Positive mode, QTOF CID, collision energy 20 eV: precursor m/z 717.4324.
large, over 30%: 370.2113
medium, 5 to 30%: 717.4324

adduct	[2M+Na]+
formula	C19H29N3O3
